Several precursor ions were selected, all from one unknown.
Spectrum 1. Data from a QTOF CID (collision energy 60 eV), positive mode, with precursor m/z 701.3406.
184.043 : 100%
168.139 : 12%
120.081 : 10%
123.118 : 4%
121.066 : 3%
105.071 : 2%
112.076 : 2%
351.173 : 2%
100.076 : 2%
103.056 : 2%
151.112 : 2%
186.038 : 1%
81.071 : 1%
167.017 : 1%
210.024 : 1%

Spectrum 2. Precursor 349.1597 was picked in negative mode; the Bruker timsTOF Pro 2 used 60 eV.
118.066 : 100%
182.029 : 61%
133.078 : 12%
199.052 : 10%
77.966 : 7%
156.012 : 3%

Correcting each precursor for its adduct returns 350.1667 from 701.3406 as [2M+H]+; 350.1670 from 349.1597 as [M-H]-.
FORMULA	C18H26N2O3S
FRAGMENTS	from the [M-H]- precursor, 182.029 C8H8NO2S-, 118.066 C8H8N-, 77.966 NO2S-
SMILES	CC(C)=CC1C(C(=O)NC(C)c2ccc(S(N)(=O)=O)cc2)C1(C)C
